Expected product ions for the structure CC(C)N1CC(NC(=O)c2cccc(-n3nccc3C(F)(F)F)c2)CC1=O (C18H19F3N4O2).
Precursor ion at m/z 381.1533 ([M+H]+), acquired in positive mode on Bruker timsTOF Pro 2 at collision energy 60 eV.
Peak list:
productMz <- c(84.0447, 126.0919, 191.0425, 211.0486, 184.0374, 116.0502, 142.0527, 239.0443, 164.0306)
RelativeIntensity <- c(999, 284, 187, 131, 54, 48, 47, 33, 23)
ion <- c("C4H6NO+", "C7H12NO+", NA, "C10H6F3N2+", NA, NA, "C9H6N2+", "C11H6F3N2O+", NA)
Ion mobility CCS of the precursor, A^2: 191.6
